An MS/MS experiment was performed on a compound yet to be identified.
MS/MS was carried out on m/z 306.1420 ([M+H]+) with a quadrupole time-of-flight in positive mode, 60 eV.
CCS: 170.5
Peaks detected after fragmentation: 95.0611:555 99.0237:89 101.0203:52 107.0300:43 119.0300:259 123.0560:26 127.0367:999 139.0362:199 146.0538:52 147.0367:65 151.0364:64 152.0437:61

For [M+H]+ the neutral molecule weighs 306.1420 - 1.0073 = 305.1347.
With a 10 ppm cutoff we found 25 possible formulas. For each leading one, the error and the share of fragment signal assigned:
C11H15N9O2 -0.5 ppm, 83%
C16H17F2N3O +2.5 ppm, 100%
C9H14F3N9 +7.5 ppm, 93%
m/z 123.0560 is explained by C16H17F2N3O as C6H7N2O+; no subformula of C9H14F3N9 matches it.
Best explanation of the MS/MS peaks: C16H17F2N3O (+2.5 ppm, RDBE 9).
Explained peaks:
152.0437 C9H6F2+, loss of C7H12N3O
151.0364 C9H5F2+, loss of C7H13N3O
139.0362 C8H5F2+, loss of C8H13N3O
127.0367 C7H5F2+, loss of C9H13N3O
Substructure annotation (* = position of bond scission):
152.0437 *C1(c2ccc(F)cc2F)CC1
151.0364 *C1(c2ccc(F)cc2F)CC1
The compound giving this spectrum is N-{[1-(2,4-difluorophenyl)cyclopropyl]methyl}-2-(5-methyl-1H-pyrazol-3-yl)acetamide, C16H17F2N3O, SMILES Cc1cc(CC(=O)NCC2(c3ccc(F)cc3F)CC2)n[nH]1.
